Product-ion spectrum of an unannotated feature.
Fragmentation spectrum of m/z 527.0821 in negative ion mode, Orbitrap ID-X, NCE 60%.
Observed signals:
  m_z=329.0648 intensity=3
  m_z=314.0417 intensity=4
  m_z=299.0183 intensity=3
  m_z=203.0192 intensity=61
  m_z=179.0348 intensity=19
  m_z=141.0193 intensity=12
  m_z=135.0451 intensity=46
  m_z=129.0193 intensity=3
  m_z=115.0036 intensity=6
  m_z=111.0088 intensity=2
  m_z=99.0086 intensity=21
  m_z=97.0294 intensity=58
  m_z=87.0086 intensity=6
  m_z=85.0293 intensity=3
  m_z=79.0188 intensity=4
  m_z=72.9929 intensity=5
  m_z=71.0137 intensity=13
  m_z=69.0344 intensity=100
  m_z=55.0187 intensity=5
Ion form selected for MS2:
[M-H]-
Q: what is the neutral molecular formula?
C25H20O13
Translate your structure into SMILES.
O=C(C=Cc1ccc(O)c(O)c1)OC1C=C(C(=O)O)OC(C(=O)O)C1OC(=O)C=Cc1ccc(O)c(O)c1
Assigned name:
(2S,3R,4R)-3,4-bis[[(E)-3-(3,4-dihydroxyphenyl)prop-2-enoyl]oxy]-3,4-dihydro-2H-pyran-2,6-dicarboxylic acid
Taxa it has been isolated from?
Ipomoea batatas
